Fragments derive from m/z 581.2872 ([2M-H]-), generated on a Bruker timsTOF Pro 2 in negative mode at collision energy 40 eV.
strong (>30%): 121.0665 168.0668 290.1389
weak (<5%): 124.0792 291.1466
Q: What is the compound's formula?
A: C16H21NO4
Q: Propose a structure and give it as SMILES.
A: Cc1cccc(OCCC(=O)N2CCC(C(=O)O)C2)c1C
